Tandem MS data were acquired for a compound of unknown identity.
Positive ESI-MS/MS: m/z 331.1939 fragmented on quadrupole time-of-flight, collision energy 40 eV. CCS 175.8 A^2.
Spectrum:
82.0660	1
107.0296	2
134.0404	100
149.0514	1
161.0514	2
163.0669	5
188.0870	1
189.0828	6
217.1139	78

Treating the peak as [M+H]+ leaves a neutral of 331.1939 - 1.0073 = 330.1866 Da.
Elemental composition C18H23FN4O (+3.1 ppm, RDBE 9), picked from 28 formulas within 10 ppm.
Diagnostic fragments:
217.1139 C13H14FN2+, loss of C5H10N2O
189.0828 C11H10FN2+, loss of C7H14N2O
163.0669 C9H8FN2+, loss of C9H16N2O
134.0404 C8H5FN+, loss of C10H19N3O
Cleaved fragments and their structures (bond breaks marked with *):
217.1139 *C1CCN(Cc2ccc(C#N)cc2F)CC1
134.0404 *Cc1ccc(C#N)cc1F
With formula C18H23FN4O, the structure that explains the spectrum is N#Cc1ccc(CN2CCC(N3CCCC3C(N)=O)CC2)c(F)c1.
